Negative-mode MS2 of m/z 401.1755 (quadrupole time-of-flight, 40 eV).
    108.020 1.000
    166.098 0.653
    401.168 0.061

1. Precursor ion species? [M-H]-
2. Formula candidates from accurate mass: C21H27ClN4O2 (+1.3 ppm), C18H28ClFN4O3 (-1.5 ppm), C20H27N4O3P (+1.7 ppm), C17H33Cl2FN2O3 (-6.1 ppm), C21H24F2N4O2 (-9.8 ppm); 112 CHNOPSFCl formulas within 10 ppm
3. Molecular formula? C21H27ClN4O2
4. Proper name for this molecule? 3-(2-chlorophenyl)-2,2-dimethyl-N-{1-[(oxolan-2-yl)methyl]-1H-pyrazol-4-yl}pyrrolidine-1-carboxamide
5. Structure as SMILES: CC1(C)C(c2ccccc2Cl)CCN1C(=O)Nc1cnn(CC2CCCO2)c1
